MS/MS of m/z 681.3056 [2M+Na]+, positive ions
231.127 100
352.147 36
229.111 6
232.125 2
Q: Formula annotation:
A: C15H24FN3O2S
Q: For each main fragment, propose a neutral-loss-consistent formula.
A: 231.127 C12H17FN2Na+
Q: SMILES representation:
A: Cc1cc(F)ccc1N1CCCC(NS(=O)(=O)NC(C)C)C1
Q: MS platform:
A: Bruker timsTOF Pro 2
Q: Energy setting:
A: 40 eV
Q: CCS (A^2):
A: 245.1
